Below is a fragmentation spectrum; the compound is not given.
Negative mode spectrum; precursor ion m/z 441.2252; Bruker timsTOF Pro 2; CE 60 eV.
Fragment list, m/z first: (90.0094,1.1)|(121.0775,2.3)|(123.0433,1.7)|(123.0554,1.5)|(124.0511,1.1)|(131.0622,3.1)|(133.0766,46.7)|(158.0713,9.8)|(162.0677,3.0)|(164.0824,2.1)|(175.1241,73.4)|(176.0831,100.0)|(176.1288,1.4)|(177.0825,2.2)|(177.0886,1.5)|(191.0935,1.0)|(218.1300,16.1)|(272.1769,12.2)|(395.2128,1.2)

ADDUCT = [M+HCOO]-
FORMULA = C21H28N6O2
SMILES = CC1CCCN(c2cc(C(=O)NCC3CCn4ncc(C(N)=O)c4C3)ccn2)C1
